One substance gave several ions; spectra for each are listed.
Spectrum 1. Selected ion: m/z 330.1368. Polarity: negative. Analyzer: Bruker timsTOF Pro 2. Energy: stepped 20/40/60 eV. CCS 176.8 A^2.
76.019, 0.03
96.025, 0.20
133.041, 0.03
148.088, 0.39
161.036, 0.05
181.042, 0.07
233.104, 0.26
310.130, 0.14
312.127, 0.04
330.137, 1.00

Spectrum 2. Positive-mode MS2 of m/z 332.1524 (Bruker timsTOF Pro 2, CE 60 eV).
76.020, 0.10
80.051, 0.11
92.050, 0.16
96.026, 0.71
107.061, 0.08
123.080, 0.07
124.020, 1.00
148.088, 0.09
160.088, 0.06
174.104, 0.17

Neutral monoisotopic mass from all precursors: 331.1441 from 330.1368 as [M-H]-, 331.1451 from 332.1524 as [M+H]+.
Q: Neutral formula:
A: C16H18FN5O2
Q: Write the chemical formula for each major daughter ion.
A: from the [M+H]+ precursor, 124.020 C6H3FNO+; 96.026 C5H3FN+
Q: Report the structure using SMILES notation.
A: O=C(NCC1CCC(c2nc(C3CC3)n[nH]2)O1)c1ccncc1F
Q: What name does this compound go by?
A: N-{[(2R,5S)-5-(3-cyclopropyl-1H-1,2,4-triazol-5-yl)oxolan-2-yl]methyl}-3-fluoropyridine-4-carboxamide
